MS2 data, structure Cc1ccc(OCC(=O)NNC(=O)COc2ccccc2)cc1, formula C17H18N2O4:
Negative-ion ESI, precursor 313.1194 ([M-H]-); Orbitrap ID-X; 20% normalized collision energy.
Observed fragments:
S, > 30 % | 93.0340 [C6H5O-], 107.0497 [C7H7O-], 313.1194 [C17H17N2O4-]
M, 5–30 % | 111.0195 [C4H3N2O2-], 149.0602 [C9H9O2-], 163.0758
W, ≤ 5 % | 55.0183, 75.0081, 135.0810, 205.0615 [C10H9N2O3-], 219.0773 [C11H11N2O3-], 255.1134 [C15H15N2O2-]
